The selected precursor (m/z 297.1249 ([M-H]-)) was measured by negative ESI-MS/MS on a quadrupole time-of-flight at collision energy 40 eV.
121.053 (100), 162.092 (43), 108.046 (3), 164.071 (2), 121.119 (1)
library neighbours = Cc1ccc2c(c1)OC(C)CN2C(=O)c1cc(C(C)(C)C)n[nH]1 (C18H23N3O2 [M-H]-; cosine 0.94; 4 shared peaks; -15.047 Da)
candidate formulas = C17H18N2O3 (+1.5 ppm), C8H23N6O2PS (-6.4 ppm), C12H24F2N2S2 (-9.1 ppm); 34 CHNOPSFCl formulas within 10 ppm
formula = C17H18N2O3
smiles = c1(C)cc(=O)c(C(=O)N2CC(C)Oc3ccc(C)cc32)c[nH]1
